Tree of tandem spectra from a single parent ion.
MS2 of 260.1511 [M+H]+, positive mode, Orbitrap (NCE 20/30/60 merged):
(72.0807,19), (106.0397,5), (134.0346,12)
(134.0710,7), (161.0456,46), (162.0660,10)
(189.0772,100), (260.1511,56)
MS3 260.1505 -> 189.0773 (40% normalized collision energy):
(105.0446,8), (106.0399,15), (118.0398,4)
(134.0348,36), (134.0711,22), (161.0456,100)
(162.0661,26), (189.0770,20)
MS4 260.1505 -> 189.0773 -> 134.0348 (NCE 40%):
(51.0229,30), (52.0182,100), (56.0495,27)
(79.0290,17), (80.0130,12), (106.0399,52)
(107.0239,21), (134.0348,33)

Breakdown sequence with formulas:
C13H18N5O+ -(C4H9N)-> C9H9N4O+ -(C3H5N)-> C6H4N3O+
What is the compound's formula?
C13H17N5O
Resolved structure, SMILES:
CCn1cc(-c2[nH]ncc2C(=O)N2CCCC2)cn1
